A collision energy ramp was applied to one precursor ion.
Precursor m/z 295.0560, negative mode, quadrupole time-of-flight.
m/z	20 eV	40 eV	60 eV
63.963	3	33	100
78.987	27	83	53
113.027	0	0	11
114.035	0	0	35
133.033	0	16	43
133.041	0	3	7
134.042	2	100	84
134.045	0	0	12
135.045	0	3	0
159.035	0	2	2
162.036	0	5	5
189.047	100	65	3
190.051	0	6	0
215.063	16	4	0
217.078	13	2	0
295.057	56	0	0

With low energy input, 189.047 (C10H6FN2O-) is the prominent product ion; with high energy input, 63.963 (O2S-) is.
ADDUCT: [M-H]-
FRAGMENTS: 217.078 C12H10FN2O-, 215.063 C12H8FN2O-, 189.047 C10H6FN2O-, 134.042 C8H5FN-, 114.035 C8H4N-, 78.987 CH3O2S-, 63.963 O2S-
FORMULA: C13H13FN2O3S
SMILES: CS(=O)(=O)C1CN(C(=O)c2cc3c(F)cccc3[nH]2)C1
